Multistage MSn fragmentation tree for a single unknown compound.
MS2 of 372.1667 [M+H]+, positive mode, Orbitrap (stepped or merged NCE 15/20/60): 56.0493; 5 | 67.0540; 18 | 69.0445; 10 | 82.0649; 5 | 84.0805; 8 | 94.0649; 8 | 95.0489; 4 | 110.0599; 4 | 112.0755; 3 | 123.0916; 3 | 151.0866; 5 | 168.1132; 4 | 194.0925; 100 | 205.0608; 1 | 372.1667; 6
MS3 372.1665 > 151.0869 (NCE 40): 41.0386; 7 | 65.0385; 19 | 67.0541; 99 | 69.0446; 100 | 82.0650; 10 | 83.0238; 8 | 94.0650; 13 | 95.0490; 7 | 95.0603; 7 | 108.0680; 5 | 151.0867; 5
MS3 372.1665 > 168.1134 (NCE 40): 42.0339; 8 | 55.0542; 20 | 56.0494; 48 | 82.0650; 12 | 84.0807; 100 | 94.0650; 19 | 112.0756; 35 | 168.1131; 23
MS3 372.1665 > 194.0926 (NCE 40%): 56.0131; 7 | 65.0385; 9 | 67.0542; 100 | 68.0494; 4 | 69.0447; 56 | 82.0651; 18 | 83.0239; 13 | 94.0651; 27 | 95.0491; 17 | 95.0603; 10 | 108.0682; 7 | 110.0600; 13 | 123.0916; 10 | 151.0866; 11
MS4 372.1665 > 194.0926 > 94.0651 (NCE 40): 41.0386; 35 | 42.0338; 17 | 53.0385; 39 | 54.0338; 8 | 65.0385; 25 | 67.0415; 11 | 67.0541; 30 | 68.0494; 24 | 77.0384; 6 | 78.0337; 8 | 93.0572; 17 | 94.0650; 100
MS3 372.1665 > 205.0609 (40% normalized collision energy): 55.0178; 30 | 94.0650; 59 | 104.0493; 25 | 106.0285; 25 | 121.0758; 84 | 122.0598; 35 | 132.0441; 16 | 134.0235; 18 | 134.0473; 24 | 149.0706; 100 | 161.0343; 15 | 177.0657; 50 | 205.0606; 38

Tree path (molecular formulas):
C18H22N5O4+ -(C10H11N3O3)-> C8H11N2O+
C18H22N5O4+ -(C10H8N2O3)-> C8H14N3O+
C18H22N5O4+ -(C9H10N2O2)-> C9H12N3O2+ -(C3H4N2O2)-> C6H8N+
C18H22N5O4+ -(C8H13N3O)-> C10H9N2O3+
FORMULA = C18H21N5O4
SMILES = Cc1noc(C2CCN(C(=O)Nc3ccc4c(c3)NC(=O)C(C)O4)CC2)n1
